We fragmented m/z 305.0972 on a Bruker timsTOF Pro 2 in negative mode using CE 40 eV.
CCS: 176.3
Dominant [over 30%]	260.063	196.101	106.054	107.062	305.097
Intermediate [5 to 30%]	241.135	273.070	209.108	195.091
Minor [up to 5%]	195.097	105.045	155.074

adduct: [M-H]-
neutral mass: 306.1038
precursor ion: C15H17N2O3S-
fragments: 273.070 C14H13N2O2S-, 260.063 C13H12N2O2S-, 107.062 C6H7N2-, 106.054 C6H6N2-
neutral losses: CH4O (methanol) to 273.070
formula: C15H18N2O3S
rdbe: 8
groups: methoxy; aniline nitrogen; sulfonamide; benzene ring; pyridine
name: 4-(2-methoxyethyl)-N-(2-methylpyridin-4-yl)benzene-1-sulfonamide
smiles: COCCc1ccc(S(=O)(=O)Nc2ccnc(C)c2)cc1
